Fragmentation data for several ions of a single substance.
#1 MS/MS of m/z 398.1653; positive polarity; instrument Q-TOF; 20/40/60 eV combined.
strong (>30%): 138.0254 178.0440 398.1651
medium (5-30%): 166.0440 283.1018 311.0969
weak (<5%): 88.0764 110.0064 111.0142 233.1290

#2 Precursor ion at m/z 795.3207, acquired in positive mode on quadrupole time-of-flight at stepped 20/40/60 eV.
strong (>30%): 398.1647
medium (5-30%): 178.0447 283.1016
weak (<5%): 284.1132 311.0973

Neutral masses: 397.1580 from 398.1653 as [M+H]+; 397.1567 from 795.3207 as [2M+H]+.
Q: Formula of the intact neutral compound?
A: C20H23N5O2S
Q: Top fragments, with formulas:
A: from the [M+H]+ precursor, 311.0969 C16H15N4OS+, 283.1018 C15H15N4S+, 178.0440 C8H8N3S+, 166.0440 C7H8N3S+
Q: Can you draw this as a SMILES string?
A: Cn1cc(-c2csc(CNc3ccc(CC(=O)N4CCOCC4)cc3)n2)cn1
Q: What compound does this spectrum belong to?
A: 2-[4-({[4-(1-methyl-1H-pyrazol-4-yl)-1,3-thiazol-2-yl]methyl}amino)phenyl]-1-(morpholin-4-yl)ethan-1-one
